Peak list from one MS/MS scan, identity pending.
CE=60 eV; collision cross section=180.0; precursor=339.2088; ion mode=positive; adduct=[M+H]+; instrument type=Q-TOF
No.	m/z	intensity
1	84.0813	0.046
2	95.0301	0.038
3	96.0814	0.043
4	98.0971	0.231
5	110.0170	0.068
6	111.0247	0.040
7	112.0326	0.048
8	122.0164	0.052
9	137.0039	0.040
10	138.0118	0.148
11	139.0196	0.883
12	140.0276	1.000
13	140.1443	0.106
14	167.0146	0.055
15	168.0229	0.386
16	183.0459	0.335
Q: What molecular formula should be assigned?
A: C18H27FN2O3
Q: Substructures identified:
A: amide, methoxy, tertiary amine, benzene ring, piperidine, aryl fluoride
Q: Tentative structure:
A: CCCCN1CCC(NC(=O)c2c(F)ccc(OC)c2OC)CC1
